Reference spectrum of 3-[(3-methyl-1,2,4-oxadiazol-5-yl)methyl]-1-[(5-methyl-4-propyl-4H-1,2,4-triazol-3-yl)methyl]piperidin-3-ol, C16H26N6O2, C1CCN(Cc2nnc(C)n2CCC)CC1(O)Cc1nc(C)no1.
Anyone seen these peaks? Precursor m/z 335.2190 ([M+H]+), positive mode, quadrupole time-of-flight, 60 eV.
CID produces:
tall (> 30 %): [112.0758]
medium (5–30 %): [84.0551 96.0807 110.0965]
short (≤ 5 %): [79.0540 80.0492 81.0444 81.0572 82.0650 83.0242 84.0807 94.0648 108.0810 111.0926 122.0602 126.0917 136.0758]
